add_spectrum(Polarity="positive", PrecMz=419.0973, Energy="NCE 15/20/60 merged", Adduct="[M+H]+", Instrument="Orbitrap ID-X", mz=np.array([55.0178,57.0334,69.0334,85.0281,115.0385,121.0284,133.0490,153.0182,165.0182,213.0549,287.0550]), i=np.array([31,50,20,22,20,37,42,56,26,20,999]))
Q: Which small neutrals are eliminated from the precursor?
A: C5H8O4 (an anhydropentose) to 287.0550
Q: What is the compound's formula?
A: C20H18O10
Q: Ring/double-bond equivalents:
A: 12
Q: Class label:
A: Phenylpropanoids and polyketides > Flavonoids > Flavonoid glycosides
Q: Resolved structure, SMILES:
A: O=c1c(OC2OC(CO)C(O)C2O)c(-c2ccc(O)cc2)oc2cc(O)cc(O)c12
Q: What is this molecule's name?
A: Juglanin
